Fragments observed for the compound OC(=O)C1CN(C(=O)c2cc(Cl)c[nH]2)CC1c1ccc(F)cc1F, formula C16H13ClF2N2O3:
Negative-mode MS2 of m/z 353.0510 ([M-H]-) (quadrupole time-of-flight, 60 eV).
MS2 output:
strong (>30%): 133.0459 [C9H6F-]
medium (5-30%): 99.9953 [C4H3ClN-] 113.0404 124.9915 [C5H2ClN2-] 143.0015 [C5H4ClN2O-] 149.0409 [C9H6FO-]
weak (<5%): 98.9875 155.0018 [C6H4ClN2O-] 160.0563 [C10H7FN-] 162.0717 [C10H9FN-] 177.0354 [C10H6FO2-] 191.0382
